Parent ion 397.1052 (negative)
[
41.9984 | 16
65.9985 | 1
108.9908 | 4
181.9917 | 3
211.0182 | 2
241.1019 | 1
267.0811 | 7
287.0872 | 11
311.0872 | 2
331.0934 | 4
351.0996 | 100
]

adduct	[M+HCOO]-
candidate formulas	C14H19F3N2O3S (+0.4 ppm), C12H21F5N2S2 (+1.0 ppm), C9H20ClF3N6OS (+2.9 ppm), C9H15ClF2N10O (-4.8 ppm), C22H21ClS (+5.0 ppm); 52 CHNOPSFCl formulas within 5 ppm
formula	C14H19F3N2O3S
fragments	351.0996 C14H18F3N2O3S-, 287.0872 C12H16FN2O3S-, 41.9984 CNO-
groups	amide, sulfonamide, benzene ring, trifluoromethyl
smiles	CCCCN(C)S(=O)(=O)c1ccc(NC(=O)CC(F)(F)F)cc1
instrument	Orbitrap ID-X
collision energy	30% (normalized)
